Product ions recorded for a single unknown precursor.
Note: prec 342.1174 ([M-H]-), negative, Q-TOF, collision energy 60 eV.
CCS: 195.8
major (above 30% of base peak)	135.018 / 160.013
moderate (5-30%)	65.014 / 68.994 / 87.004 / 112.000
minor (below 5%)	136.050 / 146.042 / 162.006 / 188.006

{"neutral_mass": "343.1256", "precursor_ion": "C14H15F3N5O2-", "fragments": "160.013 C5HF3N3-, 136.050 C6H6N3O-, 135.018 C4H2F3N2-, 68.994 CF3-, 65.014 C3HN2-", "formula": "C14H16F3N5O2", "rdbe": "8", "groups": "amide; pyrazole; trifluoromethyl", "name": "N-[1-(3-cyclopropyl-1,2,4-oxadiazol-5-yl)-2-methylpropyl]-3-(trifluoromethyl)-1H-pyrazole-5-carboxamide", "smiles": "CC(C)C(NC(=O)c1cc(C(F)(F)F)n[nH]1)c1nc(C2CC2)no1"}
